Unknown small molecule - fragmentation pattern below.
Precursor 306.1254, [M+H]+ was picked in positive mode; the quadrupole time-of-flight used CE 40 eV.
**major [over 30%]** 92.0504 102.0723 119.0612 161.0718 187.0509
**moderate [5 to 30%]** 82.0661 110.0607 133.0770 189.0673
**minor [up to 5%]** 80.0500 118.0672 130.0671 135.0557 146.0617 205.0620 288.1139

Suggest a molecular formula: C15H16FN3O3. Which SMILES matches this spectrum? Cc1ccn2c(=O)c(C(=O)N3CC(F)CC3CO)cnc2c1.
